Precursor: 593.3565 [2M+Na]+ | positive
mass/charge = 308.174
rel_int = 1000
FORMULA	C17H23N3O
INSTRUMENT	Bruker timsTOF Pro 2
COLLISION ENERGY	stepped 20/40/60 eV
CCS	259.9
